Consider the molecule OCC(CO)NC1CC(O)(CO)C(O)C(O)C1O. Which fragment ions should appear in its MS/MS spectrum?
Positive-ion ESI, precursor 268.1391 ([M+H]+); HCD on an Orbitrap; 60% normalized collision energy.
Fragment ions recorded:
74.0599   100 C3H8NO+
67.0541   94
95.0490   85
92.0705   51 C3H10NO2+
111.0440   49 C6H7O2+
44.0494   38 C2H6N+
56.0494   36 C3H6N+
68.0493   34 C4H6N+
94.0650   34 C6H8N+
72.0442   33 C3H6NO+
83.0490   33 C5H7O+
